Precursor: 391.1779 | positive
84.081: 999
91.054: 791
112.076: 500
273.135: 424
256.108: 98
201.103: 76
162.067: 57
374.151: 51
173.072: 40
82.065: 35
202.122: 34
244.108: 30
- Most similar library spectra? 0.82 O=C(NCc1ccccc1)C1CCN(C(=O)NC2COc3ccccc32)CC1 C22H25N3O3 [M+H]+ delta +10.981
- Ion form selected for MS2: [M+H]+
- Based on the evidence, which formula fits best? C22H22N4O3
- Note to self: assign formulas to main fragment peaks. 374.151 C22H20N3O3+; 273.135 C14H17N4O2+; 256.108 C14H14N3O2+; 201.103 C12H13N2O+; 162.067 C8H8N3O+; 112.076 C6H10NO+; 91.054 C7H7+; 84.081 C5H10N+
- Structural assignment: NC(=O)c1ccc(-c2noc(C3CCCN(C(=O)Cc4ccccc4)C3)n2)cc1
- MS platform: Bruker timsTOF Pro 2
- Which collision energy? 40 eV
- CCS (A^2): 190.3
